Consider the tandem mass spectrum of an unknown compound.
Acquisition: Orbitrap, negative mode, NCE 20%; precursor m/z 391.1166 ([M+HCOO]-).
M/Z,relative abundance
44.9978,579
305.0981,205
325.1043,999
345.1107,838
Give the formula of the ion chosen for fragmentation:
C13H22F3N2O6S-
What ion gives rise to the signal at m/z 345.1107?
C12H20F3N2O4S-
Formula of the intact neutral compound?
C12H21F3N2O4S
DBE:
2
What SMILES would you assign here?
O=C(CCC(F)(F)F)NCC1(OC)CCN(S(C)(=O)=O)CC1
